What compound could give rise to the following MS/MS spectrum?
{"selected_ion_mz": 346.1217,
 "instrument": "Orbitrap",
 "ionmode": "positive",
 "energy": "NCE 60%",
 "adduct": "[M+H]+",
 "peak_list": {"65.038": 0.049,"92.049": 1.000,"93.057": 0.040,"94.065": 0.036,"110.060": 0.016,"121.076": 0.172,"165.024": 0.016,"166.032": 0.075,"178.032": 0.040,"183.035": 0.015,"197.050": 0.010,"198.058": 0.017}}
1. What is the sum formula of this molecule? C17H19N3O3S
2. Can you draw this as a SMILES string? COC(=O)c1c(NC(=O)CNCc2cccnc2)sc2c1CCC2
